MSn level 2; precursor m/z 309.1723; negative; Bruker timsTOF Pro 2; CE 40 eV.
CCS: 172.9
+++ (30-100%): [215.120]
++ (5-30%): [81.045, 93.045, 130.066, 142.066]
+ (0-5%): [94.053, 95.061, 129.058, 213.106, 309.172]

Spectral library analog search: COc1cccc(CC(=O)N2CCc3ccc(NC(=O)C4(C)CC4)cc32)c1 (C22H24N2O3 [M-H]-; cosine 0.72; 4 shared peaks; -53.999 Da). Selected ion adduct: [M-H]-. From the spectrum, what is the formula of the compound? C18H22N4O. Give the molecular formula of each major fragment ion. 215.120 C13H15N2O-, 142.066 C10H8N-, 93.045 C5H5N2-. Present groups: tertiary amine; benzene ring; indole; morpholine; pyrazole. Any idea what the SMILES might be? c1[nH]c2ccccc2c1CC1COCCN1Cc1c[nH]nc1C.
